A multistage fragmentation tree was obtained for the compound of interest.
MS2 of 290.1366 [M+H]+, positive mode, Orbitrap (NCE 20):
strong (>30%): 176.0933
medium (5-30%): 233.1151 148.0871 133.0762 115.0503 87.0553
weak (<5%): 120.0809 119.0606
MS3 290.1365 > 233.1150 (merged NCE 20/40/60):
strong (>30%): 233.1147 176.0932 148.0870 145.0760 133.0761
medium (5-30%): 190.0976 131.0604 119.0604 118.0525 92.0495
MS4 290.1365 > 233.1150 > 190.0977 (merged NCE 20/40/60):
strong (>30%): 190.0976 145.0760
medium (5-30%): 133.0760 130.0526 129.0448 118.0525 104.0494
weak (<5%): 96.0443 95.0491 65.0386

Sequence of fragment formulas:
C12H16N7O2+ -(C2H3NO)-> C10H13N6O+ -(HN3)-> C10H12N3O+
What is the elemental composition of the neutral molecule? C12H15N7O2. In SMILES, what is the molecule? Cn1nnnc1-c1cccc(NC(=O)CNC(=O)CN)c1.
